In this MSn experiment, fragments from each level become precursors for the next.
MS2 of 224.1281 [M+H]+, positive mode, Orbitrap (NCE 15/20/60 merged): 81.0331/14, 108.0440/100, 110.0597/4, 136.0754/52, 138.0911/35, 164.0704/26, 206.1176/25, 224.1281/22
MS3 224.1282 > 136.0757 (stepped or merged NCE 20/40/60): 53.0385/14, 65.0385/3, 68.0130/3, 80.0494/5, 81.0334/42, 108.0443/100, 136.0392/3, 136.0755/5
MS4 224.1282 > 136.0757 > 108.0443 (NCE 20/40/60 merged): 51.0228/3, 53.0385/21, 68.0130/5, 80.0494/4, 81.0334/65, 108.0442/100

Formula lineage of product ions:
C12H18NO3+ -(C4H8O2)-> C8H10NO+ -(C2H4)-> C6H6NO+
1. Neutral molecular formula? C12H17NO3
2. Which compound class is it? Benzenoids > Benzene and substituted derivatives > Anilides
3. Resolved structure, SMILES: CCOc1ccc(NC(=O)CC(C)O)cc1
4. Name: Bucetin
